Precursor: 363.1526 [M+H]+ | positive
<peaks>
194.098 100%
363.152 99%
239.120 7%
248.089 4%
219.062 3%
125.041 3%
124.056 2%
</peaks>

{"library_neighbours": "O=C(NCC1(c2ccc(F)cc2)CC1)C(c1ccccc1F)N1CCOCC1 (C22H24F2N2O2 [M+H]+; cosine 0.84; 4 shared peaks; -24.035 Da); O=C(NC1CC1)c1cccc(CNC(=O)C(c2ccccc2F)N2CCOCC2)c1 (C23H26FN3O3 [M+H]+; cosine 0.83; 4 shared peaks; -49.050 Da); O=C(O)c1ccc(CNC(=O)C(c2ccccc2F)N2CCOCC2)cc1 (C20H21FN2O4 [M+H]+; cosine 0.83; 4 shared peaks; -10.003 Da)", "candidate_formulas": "C11H27N2O9P (-0.3 ppm), C10H22F3N6O3P (+2.8 ppm), C19H20F2N2O3 (+3.1 ppm), C15H29Cl2FO4 (+7.3 ppm), C12H25F2N2O6P (+9.6 ppm); 92 CHNOPSFCl formulas within 10 ppm", "formula": "C19H20F2N2O3", "fragments": "248.089 C14H12F2NO+; 239.120 C12H16FN2O2+; 194.098 C11H13FNO+", "smiles": "O=C(NCc1ccc(O)c(F)c1)C(c1ccccc1F)N1CCOCC1", "instrument": "Bruker timsTOF Pro 2", "collision_energy": "20 eV", "ccs": "184.4"}
